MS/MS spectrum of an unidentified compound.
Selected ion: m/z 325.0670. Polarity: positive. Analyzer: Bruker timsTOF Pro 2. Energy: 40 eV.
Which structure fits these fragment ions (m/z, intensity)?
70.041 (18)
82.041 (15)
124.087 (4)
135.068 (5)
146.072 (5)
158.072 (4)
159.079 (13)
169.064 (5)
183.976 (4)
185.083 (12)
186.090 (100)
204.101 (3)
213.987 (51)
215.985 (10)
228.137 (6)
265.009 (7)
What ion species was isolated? [M+H]+. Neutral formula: C13H17BrN4O. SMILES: c1(CO)ccc(Br)c(NCc2ncnn2C(C)C)c1.
